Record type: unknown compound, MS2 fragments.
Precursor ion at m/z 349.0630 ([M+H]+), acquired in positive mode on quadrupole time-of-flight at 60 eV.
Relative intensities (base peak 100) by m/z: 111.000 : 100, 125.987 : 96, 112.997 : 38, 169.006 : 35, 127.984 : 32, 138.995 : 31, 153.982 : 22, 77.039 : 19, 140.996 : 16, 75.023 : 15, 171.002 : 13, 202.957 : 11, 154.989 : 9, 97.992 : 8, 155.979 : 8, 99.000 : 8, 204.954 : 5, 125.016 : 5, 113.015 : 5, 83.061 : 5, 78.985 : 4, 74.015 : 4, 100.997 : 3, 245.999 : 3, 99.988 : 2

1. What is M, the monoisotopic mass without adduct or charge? 348.0547
2. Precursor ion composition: C13H18ClN2O5S+
3. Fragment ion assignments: 138.995 C7H4ClO+, 111.000 C6H4Cl+, 77.039 C6H5+
4. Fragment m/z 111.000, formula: C6H4Cl+
5. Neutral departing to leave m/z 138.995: C6H14N2O4S
6. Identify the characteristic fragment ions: 125.016 = chlorobenzyl; 77.039 = phenyl
7. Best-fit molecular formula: C13H17ClN2O5S
8. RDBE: 6
9. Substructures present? ester, amide, methoxy, sulfonamide, benzene ring, aryl chloride
10. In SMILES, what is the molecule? COC(=O)c1ccc(Cl)cc1S(=O)(=O)N(C)CC(=O)N(C)C
